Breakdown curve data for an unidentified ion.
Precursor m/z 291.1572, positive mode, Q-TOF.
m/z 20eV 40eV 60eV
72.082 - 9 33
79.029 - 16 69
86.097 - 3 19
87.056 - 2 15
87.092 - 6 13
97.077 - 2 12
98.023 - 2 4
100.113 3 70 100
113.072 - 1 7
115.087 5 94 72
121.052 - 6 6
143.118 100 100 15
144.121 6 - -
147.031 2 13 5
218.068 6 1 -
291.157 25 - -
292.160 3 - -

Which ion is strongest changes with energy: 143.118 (C7H15N2O+) at the low end, 100.113 (C6H14N+) at the high end.
- Which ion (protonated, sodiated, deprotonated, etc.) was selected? [M+H]+
- Which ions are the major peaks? 147.031 C6H3N4O+; 143.118 C7H15N2O+; 115.087 C5H11N2O+; 100.113 C6H14N+; 97.077 C5H9N2+; 87.092 C4H11N2+; 86.097 C5H12N+; 79.029 C4H3N2+
- What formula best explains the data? C13H18N6O2
- Predicted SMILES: CCN(CC)CCNC(=O)c1nc(-c2cnccn2)no1
